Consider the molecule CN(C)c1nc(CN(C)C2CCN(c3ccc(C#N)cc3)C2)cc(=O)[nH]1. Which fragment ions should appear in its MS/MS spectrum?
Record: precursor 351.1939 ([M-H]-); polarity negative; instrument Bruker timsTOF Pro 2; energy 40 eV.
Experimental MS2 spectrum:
intense: 151.075,181.109 [C8H13N4O-],351.196 [C19H23N6O-]
moderate: 117.046 [C7H5N2-],136.052 [C6H6N3O-],138.068 [C6H8N3O-],179.093 [C8H11N4O-],221.141 [C11H17N4O-]
faint: 109.041 [C5H5N2O-],165.079 [C7H9N4O-]
